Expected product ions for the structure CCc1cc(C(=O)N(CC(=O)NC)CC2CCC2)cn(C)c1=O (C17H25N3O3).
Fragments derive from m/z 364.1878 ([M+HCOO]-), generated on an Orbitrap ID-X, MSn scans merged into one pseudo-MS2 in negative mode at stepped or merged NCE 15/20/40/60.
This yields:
strong (>30%): 44.9977 112.0280 192.0904 261.1607
medium (5-30%): 97.0045 113.0358 120.0456 135.0691 181.0982 204.1394 318.1821
weak (<5%): 94.0299
